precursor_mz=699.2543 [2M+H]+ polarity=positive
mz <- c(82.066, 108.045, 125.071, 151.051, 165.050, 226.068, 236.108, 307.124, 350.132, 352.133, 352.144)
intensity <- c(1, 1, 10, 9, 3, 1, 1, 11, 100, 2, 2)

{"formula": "C17H17F2N3O3", "fragments": "125.071 C6H9N2O+", "smiles": "Cn1cc(C(N)=O)cc1C(=O)N1CC(O)CC1c1ccc(F)c(F)c1", "instrument": "Bruker timsTOF Pro 2", "collision_energy": "40 eV", "ccs": "244.8"}
